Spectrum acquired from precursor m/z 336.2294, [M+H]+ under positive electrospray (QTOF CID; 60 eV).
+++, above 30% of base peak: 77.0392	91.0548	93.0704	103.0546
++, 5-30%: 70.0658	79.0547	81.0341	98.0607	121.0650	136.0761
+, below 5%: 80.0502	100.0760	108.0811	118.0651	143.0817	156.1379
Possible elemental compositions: C16H34NO4P (-1.3 ppm), C11H29N9OS (+1.6 ppm), C18H29N3O3 (+3.7 ppm), C12H30N7O2P (+6.8 ppm); 16 CHNOPSFCl formulas within 10 ppm. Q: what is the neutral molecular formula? C18H29N3O3. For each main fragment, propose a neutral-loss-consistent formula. 136.0761 C8H10NO+; 103.0546 C8H7+; 98.0607 C5H8NO+; 93.0704 C7H9+; 91.0548 C7H7+; 81.0341 C5H5O+; 79.0547 C6H7+; 77.0392 C6H5+. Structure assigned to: 2-(furan-2-yl)-N-{[4-(2-methylpropyl)morpholin-2-yl]methyl}pyrrolidine-1-carboxamide. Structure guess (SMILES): CC(C)CN1CCOC(CNC(=O)N2CCCC2c2ccco2)C1.
